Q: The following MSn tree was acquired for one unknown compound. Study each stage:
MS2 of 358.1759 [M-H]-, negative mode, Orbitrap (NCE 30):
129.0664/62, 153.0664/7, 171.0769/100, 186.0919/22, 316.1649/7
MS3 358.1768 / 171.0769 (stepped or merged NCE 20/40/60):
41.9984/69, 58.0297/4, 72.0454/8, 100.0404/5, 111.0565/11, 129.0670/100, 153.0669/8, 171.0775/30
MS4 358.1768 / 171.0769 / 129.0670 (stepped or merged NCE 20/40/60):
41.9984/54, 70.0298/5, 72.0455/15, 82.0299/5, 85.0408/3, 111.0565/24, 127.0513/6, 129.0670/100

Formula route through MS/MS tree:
C19H24N3O4-, minus C12H13NO gives C7H11N2O3-, minus C2H2O gives C5H9N2O2-
Q: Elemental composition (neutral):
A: C19H25N3O4
Q: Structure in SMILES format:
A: CC(=O)N1CC(O)CC1C(=O)NC(C)c1ccc(NC(=O)C2CC2)cc1
